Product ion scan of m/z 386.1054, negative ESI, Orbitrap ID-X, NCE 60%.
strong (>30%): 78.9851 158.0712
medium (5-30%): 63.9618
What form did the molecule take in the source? [M+Cl]-
Calc. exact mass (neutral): 351.1365
Which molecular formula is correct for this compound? C15H21N5O3S
What's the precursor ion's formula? C15H21ClN5O3S-
Annotate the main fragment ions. 63.9618 O2S-
Canonical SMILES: Cc1cc(-c2ccncc2)nn1CCNC(=O)CN(C)S(C)(=O)=O
